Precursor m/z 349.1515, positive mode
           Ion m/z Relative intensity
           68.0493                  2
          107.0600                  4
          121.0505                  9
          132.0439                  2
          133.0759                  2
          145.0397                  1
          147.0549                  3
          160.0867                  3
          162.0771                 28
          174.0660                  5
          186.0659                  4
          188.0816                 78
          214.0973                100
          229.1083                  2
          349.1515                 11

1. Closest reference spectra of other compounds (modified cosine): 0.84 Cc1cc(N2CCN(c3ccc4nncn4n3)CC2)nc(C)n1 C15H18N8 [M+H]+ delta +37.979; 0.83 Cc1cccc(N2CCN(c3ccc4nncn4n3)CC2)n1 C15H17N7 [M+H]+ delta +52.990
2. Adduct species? [M+H]+
3. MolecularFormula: C17H16N8O
4. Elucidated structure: c1coc(-c2ccc(N3CCN(c4ccc5nncn5n4)CC3)nn2)c1
5. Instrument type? Orbitrap ID-X
6. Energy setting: NCE 45%
